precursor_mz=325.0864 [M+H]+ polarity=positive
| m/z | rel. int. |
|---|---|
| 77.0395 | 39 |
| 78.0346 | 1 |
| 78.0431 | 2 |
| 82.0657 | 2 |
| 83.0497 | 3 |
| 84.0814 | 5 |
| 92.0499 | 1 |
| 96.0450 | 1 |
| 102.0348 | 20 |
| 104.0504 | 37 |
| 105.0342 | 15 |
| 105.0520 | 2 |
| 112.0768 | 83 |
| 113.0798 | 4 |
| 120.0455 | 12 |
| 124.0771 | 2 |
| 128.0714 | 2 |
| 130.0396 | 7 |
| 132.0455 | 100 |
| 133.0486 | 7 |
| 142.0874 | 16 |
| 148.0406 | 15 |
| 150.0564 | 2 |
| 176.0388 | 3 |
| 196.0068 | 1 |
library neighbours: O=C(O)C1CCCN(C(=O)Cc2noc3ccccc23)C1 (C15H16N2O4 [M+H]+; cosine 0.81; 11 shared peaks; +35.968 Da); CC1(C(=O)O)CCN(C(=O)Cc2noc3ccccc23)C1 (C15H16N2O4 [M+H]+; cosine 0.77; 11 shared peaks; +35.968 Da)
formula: C14H16N2O5S
smiles: CC1CN(S(=O)(=O)Cc2noc3ccccc23)CC1C(=O)O
instrument: Bruker timsTOF Pro 2
collision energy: 40 eV
